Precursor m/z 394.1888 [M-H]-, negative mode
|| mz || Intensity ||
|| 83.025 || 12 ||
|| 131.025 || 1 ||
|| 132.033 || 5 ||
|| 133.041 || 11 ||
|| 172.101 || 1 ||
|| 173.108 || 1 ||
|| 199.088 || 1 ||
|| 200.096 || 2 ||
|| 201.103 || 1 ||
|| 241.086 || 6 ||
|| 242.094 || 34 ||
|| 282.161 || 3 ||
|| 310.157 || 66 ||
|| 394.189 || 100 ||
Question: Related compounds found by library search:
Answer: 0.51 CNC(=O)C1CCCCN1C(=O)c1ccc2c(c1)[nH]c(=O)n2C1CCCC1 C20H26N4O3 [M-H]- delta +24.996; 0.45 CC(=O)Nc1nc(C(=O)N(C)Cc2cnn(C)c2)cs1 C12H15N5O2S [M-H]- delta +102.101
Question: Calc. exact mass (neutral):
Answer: 395.1957
Question: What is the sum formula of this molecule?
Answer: C21H25N5O3
Question: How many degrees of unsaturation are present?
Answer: 12
Question: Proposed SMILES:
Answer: Cc1nc(C2(NC(=O)c3ccc4c(c3)[nH]c(=O)n4C3CCCC3)CCCC2)no1
Question: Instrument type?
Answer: Bruker timsTOF Pro 2
Question: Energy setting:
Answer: 20/40/60 eV combined
Question: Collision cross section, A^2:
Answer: 211.3
